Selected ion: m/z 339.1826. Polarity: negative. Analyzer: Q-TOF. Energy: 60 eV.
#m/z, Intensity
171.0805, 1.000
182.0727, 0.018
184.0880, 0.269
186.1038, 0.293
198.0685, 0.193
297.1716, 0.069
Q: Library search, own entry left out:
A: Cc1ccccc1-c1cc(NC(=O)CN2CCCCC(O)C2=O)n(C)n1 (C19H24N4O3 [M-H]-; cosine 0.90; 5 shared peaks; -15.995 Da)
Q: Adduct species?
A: [M-H]-
Q: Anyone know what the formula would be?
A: C19H24N4O2
Q: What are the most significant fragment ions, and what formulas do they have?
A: 297.1716 C17H21N4O-; 198.0685 C11H8N3O-; 186.1038 C11H12N3-; 184.0880 C11H10N3-
Q: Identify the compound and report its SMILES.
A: c1cccc(-c2cc(NC(=O)C3CCN(C(C)=O)CC3)n(C)n2)c1C
